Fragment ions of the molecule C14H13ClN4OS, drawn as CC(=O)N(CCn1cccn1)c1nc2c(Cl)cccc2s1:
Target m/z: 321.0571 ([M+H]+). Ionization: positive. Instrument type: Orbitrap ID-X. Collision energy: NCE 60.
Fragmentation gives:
mz,intensity
95.0603,27
142.9717,33
149.0294,27
157.9826,20
169.9827,115
183.9985,183
211.0094,999
